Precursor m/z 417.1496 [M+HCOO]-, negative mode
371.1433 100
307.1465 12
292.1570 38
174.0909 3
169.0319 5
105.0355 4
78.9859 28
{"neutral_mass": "372.1508", "candidate_formulas": "C20H24N2O3S (+1.7 ppm), C19H29ClO3S (-3.2 ppm), C14H25N6O2PS (+4.5 ppm), C25H24OS (-9.1 ppm); 97 CHNOPSFCl formulas within 10 ppm", "formula": "C20H24N2O3S", "precursor_ion": "C21H25N2O5S-", "groups": "amide, sulfone, tertiary amine, benzene ring, pyrrolidine", "smiles": "CS(=O)(=O)Cc1ccc(C(=O)NC2CCN(Cc3ccccc3)C2)cc1", "instrument": "Bruker timsTOF Pro 2", "collision_energy": "40 eV", "ccs": "208.2"}
